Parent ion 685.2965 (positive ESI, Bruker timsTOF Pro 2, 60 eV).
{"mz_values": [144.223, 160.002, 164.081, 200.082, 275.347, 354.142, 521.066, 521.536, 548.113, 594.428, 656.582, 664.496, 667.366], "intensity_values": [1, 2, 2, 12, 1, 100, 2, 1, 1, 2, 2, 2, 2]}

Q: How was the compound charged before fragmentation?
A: [2M+Na]+
Q: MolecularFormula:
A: C17H21N3O4
Q: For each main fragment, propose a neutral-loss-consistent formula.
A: 354.142 C17H21N3NaO4+, 200.082 C11H10N3O+
Q: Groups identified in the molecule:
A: carboxylic acid; amide; piperidine; furan; pyrazole
Q: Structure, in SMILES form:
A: Cc1oc(C)c(C(=O)N2CCCCC2c2[nH]ncc2C(=O)O)c1C
